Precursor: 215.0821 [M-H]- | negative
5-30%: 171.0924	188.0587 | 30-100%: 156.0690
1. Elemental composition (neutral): C12H12N2O2
2. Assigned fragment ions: 188.0587 C10H8N2O2-, 171.0924 C11H11N2-, 156.0690 C10H8N2-
3. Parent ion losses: CO2 (carbon dioxide) to 171.0924
4. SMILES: CCc1[nH]c(-c2ccccc2)nc1C(=O)O
5. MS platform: Orbitrap ID-X
6. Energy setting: NCE 60
